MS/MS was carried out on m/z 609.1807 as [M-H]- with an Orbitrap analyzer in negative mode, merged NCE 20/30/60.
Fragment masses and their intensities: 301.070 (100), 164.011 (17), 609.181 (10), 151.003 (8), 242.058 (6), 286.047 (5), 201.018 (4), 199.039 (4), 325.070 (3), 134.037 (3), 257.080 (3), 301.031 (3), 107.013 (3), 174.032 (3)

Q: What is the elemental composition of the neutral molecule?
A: C28H34O15
Q: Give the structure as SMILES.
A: COc1ccc(C2CC(=O)c3c(O)cc(OC4OC(COC5OC(C)C(O)C(O)C5O)C(O)C(O)C4O)cc3O2)cc1O
Q: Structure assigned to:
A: hesperidin
